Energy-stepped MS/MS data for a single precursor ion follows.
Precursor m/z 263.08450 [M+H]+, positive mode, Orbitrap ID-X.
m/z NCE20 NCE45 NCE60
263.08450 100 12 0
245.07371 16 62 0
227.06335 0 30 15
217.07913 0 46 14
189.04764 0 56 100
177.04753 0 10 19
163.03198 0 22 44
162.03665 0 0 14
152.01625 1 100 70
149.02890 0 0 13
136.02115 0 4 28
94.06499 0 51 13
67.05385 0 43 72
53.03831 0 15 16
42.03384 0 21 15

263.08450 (C13H15N2O2S+) dominates at low energy and 189.04764 (C10H9N2S+) at high energy.
fragments	245.07371 C13H13N2OS+; 227.06335 C13H11N2S+; 217.07913 C12H13N2S+; 189.04764 C10H9N2S+; 177.04753 C9H9N2S+; 163.03198 C8H7N2S+; 162.03665 C9H8NS+; 136.02115 C7H6NS+
formula	C13H14N2O2S
smiles	O=C(O)C1CCCN(c2nc3ccccc3s2)C1
